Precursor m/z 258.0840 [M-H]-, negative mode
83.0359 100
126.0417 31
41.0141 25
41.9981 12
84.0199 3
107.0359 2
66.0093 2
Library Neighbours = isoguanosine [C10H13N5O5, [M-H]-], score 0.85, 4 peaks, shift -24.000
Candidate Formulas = C8H13N5O5 (-1.5 ppm), C10H20Cl2FNO (+2.6 ppm), C7H19FN3O2PS (-2.6 ppm); 11 CHNOPSFCl formulas within 5 ppm
Formula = C8H13N5O5
Fragments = 126.0417 C3H4N5O-, 83.0359 C2H3N4-, 41.9981 CNO-
Name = 6-Amino-5-azacytidine
Smiles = Nc1nc(N)n(C2OC(CO)C(O)C2O)c(=O)n1
Instrument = Orbitrap ID-X
Collision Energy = 60% (normalized)
